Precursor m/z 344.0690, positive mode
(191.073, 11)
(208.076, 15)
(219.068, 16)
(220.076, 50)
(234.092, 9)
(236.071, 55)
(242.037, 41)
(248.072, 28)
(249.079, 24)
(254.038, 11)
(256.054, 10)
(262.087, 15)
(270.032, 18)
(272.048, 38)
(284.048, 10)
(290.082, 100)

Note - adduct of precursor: [M+H]+
Mass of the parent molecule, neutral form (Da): 343.0611
Candidate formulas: C18H14ClNO4 (+1.7 ppm), C14H15F2N3OS2 (-2.1 ppm), C13H15Cl2N5O2 (+4.2 ppm), C11H16ClF6NS (+6.1 ppm), C19H12F3NS (-7.4 ppm); 97 CHNOPSFCl formulas within 10 ppm
Elemental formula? C18H14ClNO4
Assigned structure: O=C(O)CCOc1cccc(C=C(Cl)c2nc3ccccc3o2)c1
Which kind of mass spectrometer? Bruker timsTOF Pro 2
Energy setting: 40 eV
Collision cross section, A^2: 184.5
